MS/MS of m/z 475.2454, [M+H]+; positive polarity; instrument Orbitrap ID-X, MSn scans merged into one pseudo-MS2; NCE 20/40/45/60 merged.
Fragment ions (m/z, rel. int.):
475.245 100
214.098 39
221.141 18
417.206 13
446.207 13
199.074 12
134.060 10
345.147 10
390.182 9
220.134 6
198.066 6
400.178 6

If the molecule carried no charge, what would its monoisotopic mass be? 474.2379. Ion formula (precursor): C26H31N6O3+. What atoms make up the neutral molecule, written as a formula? C26H30N6O3. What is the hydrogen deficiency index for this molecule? 15. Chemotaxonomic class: Phenylpiperidines. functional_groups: lactam; alcohol; aniline nitrogen; benzene ring; piperidine; pyrimidine. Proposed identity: XMD8-92. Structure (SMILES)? CCOc1cc(N2CCC(O)CC2)ccc1Nc1ncc2c(n1)N(C)c1ccccc1C(=O)N2C.
